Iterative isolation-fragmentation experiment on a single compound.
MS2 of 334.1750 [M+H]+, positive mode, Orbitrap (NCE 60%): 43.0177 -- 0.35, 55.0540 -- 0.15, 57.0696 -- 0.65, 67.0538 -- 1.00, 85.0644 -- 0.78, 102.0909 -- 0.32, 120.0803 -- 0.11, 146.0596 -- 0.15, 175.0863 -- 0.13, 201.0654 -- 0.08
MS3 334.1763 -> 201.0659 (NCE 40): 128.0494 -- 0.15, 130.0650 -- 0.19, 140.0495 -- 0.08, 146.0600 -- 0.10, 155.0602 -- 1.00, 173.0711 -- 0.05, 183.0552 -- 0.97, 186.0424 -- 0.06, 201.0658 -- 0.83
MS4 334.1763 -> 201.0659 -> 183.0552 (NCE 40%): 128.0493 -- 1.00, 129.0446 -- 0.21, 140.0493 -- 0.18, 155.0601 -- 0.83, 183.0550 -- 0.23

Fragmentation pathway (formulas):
C17H24N3O4+ -(C6H15NO2)-> C11H9N2O2+ -(H2O)-> C11H7N2O+
- Suggest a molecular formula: C17H23N3O4
- Compound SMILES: N1(C(=O)OC)CCc2ccc(NC(=O)NC3CCOCC3)cc2C1
